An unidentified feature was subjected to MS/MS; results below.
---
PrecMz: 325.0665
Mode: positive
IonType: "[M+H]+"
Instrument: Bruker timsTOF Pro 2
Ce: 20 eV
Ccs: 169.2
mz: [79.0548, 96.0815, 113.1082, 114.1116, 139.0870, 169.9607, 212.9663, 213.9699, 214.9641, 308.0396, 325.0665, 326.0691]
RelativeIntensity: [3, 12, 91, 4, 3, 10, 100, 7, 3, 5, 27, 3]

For [M+H]+ the neutral molecule weighs 325.0665 - 1.0073 = 324.0592.
Elemental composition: C13H17BrN4O, +2.0 ppm, RDBE 7.
Breaking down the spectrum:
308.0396 C13H15BrN3O+, loss of ammonia (H3N)
212.9663 C7H6BrN2O+, loss of C6H12N2
169.9607 C6H5BrN+, loss of C7H13N3O
113.1082 C6H13N2+, loss of C7H5BrN2O
96.0815 C6H10N+, loss of C7H8BrN3O
For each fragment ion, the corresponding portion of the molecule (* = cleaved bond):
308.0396 *C12CCC1CN(C(=O)NCc1ccc(Br)cn1)C2
212.9663 *C(=O)NCc1ccc(Br)cn1
169.9607 *Cc1ccc(Br)cn1
113.1082 *N1CC2CCC2(N)C1
Structure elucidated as NC12CCC1CN(C(=O)NCc1ccc(Br)cn1)C2; its formula is C13H17BrN4O.
